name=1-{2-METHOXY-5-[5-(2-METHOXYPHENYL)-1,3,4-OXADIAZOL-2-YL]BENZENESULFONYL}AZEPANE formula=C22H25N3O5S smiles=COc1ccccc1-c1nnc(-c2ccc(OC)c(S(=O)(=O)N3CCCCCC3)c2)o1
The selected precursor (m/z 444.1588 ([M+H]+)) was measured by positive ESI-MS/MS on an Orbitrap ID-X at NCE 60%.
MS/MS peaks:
135.0439	100
238.0863	37
98.0962	14	C6H12N+
281.0923	13	C16H13N2O3+
210.0913	13
209.0836	9
401.1528	8
240.1019	7
95.0489	7	C6H7O+
134.0599	6
253.0972	4	C15H13N2O2+
225.0785	4
107.0490	4	C7H7O+
199.0059	4
252.0894	3
79.0540	3	C6H7+
